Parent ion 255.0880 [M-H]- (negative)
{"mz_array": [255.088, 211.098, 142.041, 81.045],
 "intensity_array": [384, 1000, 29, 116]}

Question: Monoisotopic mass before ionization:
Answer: 256.0960
Question: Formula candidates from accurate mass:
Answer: C8H12F4N4O (+2.2 ppm), C13H12N4O2 (-2.9 ppm), C10H18F2O3S (+3.1 ppm); 9 CHNOPSFCl formulas within 5 ppm
Question: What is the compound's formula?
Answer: C13H12N4O2
Question: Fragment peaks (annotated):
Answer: 211.098 C12H11N4-, 81.045 C4H5N2-
Question: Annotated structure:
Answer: Cn1ccc(-c2nc3ccccc3n2CC(=O)O)n1
Question: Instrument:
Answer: Orbitrap ID-X
Question: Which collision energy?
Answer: 15% (normalized)
